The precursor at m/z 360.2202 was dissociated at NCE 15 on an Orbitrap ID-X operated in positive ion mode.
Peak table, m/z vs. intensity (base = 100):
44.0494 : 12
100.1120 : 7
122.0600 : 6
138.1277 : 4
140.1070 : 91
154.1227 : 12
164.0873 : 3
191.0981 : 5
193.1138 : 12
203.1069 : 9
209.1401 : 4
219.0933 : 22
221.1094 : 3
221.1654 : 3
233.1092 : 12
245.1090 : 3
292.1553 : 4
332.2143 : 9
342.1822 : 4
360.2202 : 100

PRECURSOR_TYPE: [M+H]+. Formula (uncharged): C19H26FN5O. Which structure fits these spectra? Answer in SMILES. CC(C)CCn1cc(C(=O)N2CCN(c3cccc(F)c3)CC2C)nn1.
